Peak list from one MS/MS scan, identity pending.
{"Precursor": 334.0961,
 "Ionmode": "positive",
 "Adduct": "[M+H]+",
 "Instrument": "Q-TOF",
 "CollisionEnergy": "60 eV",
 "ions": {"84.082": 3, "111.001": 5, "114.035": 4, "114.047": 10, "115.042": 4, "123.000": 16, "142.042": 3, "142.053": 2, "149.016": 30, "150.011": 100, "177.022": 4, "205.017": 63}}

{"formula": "C16H16ClN3O3", "smiles": "O=C(O)C1CCCN(C(=O)c2cc(-c3ccccc3Cl)[nH]n2)C1", "name": "1-[5-(2-chlorophenyl)-1H-pyrazole-3-carbonyl]piperidine-3-carboxylic acid"}
